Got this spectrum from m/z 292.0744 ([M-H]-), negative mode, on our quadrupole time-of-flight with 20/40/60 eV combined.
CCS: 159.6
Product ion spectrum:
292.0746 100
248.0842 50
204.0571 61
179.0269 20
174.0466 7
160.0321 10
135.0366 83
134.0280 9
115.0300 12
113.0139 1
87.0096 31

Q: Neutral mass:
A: 293.0812
Q: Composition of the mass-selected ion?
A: C13H11FN3O4-
Q: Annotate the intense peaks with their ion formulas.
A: 248.0842 C12H11FN3O2-; 160.0321 C8H3FN3-; 135.0366 C7H4FN2-; 115.0300 C7H3N2-; 87.0096 C3H3O3-
Q: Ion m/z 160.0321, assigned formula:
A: C8H3FN3-
Q: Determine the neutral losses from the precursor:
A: CO2 (carbon dioxide) to 248.0842
Q: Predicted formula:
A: C13H12FN3O4
Q: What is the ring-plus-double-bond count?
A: 9
Q: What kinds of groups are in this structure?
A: carboxylic acid; amide; benzene ring; morpholine; imidazole; aryl fluoride
Q: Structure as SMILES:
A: O=C(O)C1CN(C(=O)c2cc(F)cc3[nH]cnc23)CCO1
